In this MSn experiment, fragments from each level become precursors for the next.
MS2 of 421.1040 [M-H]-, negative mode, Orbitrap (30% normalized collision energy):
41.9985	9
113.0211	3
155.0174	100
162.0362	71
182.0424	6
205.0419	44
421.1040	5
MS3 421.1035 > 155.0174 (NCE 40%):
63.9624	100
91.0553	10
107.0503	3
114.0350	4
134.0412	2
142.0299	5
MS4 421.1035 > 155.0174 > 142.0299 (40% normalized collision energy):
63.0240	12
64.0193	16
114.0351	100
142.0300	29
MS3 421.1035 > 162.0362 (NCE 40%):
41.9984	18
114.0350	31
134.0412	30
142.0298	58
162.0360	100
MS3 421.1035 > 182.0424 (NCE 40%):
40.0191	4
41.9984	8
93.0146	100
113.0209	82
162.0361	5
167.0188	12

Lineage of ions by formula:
C20H19F2N2O4S- -(C13H12F2N2O2)-> C7H7O2S-
C20H19F2N2O4S- -(C11H14FNO3S)-> C9H5FNO-
C20H19F2N2O4S- -(C11H13NO3S)-> C9H6F2NO-
Question: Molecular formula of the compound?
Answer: C20H20F2N2O4S
Question: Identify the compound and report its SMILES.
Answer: Cc1ccc(S(=O)(=O)CCCN2C(=O)NC(C)(c3ccc(F)cc3F)C2=O)cc1
Question: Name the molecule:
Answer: 5-(2,4-difluorophenyl)-5-methyl-3-[3-(4-methylbenzenesulfonyl)propyl]imidazolidine-2,4-dione
